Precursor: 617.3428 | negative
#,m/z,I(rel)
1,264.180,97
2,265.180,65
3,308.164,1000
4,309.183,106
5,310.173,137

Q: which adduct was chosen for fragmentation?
[2M-H]-
What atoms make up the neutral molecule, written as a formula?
C17H24FNO3
Which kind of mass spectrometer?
Bruker timsTOF Pro 2
Collision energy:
20 eV
CCS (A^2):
265.9
